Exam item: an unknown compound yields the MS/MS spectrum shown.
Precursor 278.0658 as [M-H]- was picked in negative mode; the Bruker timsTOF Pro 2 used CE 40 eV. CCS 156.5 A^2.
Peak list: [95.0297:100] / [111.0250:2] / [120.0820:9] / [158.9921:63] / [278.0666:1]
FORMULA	C14H14FNO2S
SMILES	Cc1cccc(C)c1NS(=O)(=O)c1ccc(F)cc1
